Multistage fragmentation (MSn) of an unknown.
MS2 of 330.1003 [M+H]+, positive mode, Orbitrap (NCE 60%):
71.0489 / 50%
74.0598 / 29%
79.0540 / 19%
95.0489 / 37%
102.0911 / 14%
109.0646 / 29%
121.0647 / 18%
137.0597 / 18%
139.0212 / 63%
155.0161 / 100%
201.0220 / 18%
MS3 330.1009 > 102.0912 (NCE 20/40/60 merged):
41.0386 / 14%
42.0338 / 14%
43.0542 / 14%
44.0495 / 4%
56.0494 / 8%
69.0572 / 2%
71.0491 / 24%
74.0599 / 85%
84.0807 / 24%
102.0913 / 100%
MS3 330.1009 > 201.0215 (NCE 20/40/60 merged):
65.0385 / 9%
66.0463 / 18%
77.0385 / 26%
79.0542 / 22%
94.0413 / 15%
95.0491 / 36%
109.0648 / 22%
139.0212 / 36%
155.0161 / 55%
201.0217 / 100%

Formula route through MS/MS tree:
C14H20NO6S+ -(C9H8O5S)-> C5H12NO+
C14H20NO6S+ -(C6H11NO2)-> C8H9O4S+
Formula: C14H19NO6S
Smiles: COc1ccc(S(=O)(=O)N(C)C2CCOC2)c(CC(=O)O)c1
